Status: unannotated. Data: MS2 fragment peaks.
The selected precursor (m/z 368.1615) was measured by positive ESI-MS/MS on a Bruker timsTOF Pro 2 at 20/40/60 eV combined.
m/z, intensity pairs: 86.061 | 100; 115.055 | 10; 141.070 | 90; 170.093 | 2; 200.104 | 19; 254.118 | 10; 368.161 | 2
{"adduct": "[M+H]+", "formula": "C20H21N3O4", "name": "1-{3-[5-(methoxymethyl)-1,2,4-oxadiazol-3-yl]morpholin-4-yl}-2-(naphthalen-2-yl)ethan-1-one", "smiles": "O(C)Cc1nc(C2COCCN2C(=O)Cc2ccc3ccccc3c2)no1"}
